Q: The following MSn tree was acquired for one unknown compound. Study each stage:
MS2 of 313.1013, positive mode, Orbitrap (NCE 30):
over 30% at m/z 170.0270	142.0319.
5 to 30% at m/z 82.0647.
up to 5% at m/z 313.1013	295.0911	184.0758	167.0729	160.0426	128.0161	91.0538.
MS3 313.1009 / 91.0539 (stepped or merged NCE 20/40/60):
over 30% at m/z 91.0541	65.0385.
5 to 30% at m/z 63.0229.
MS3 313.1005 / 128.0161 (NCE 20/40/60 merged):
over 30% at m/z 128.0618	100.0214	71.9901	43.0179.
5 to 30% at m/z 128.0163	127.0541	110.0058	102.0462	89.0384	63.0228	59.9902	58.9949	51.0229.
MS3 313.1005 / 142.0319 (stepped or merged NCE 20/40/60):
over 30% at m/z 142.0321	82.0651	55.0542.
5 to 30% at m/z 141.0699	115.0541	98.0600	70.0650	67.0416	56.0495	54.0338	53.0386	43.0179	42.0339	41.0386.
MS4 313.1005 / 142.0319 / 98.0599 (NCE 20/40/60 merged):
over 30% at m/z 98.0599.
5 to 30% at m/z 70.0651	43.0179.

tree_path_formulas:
C17H17N2O2S+, minus C12H11NO gives C5H6NOS+
C17H17N2O2S+, minus C11H9NO gives C6H8NOS+, minus CS gives C5H8NO+
1. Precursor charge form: [M+H]+
2. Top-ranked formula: C17H16N2O2S
3. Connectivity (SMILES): Cc1nc(SCC(=O)Nc2cccc3ccccc23)oc1C
4. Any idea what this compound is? 2-[(4,5-dimethyl-1,3-oxazol-2-yl)sulfanyl]-N-(1-naphthyl)acetamide
